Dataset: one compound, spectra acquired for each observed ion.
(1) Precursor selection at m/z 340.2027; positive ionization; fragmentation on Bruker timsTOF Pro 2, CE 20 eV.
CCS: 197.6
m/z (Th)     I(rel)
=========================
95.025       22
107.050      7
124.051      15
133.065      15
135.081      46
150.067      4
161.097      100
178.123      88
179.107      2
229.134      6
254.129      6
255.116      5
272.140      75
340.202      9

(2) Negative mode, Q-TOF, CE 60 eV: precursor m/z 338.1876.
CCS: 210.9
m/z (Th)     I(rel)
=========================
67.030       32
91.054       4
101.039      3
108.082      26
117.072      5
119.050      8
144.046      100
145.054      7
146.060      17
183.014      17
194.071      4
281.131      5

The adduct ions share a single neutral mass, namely 339.1954 from 340.2027 as [M+H]+; 339.1949 from 338.1876 as [M-H]-.
FORMULA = C20H25N3O2
FRAGMENTS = from the [M+H]+ precursor, 272.140 C15H18N3O2+; 178.123 C11H16NO+; 161.097 C11H13O+; 135.081 C9H11O+; 95.025 C4H3N2O+
SMILES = CCOc1ccc(C2CC2NC(=O)c2ccnn2C2CCCC2)cc1
